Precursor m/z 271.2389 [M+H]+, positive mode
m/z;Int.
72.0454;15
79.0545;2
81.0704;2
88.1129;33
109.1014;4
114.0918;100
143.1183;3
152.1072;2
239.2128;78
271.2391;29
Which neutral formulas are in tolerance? C15H30N2O2 (+3.3 ppm). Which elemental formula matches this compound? C15H30N2O2. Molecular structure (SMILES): CCN(C(=O)NCCC1CCC(OC)CC1)C(C)C. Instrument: Bruker timsTOF Pro 2. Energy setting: 20/40/60 eV combined. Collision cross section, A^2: 161.4.
